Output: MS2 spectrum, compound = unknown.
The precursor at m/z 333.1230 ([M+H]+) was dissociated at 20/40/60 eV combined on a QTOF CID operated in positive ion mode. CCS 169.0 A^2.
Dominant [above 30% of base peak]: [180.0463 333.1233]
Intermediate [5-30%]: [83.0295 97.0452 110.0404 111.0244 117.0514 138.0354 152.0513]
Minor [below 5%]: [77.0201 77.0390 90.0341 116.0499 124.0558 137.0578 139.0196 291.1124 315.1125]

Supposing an [M+H]+ ion, M works out to 333.1230 - 1.0073 = 332.1157 Da.
Accurate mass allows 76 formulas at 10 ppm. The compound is C15H16F4N2O2 (+2.8 ppm, 7 rings plus double bonds).
Key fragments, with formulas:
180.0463 C9H7FNO2+, loss of C6H10F3N
138.0354 C7H5FNO+, loss of C8H12F3NO
110.0404 C6H5FN+, loss of C9H12F3NO2
97.0452 C6H6F+, loss of C9H11F3N2O2
83.0295 C5H4F+, loss of C10H13F3N2O2
What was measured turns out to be Fc1ccc(NC(C)=O)cc1C(=O)N1CCCC(C(F)(F)F)C1, i.e. C15H16F4N2O2.
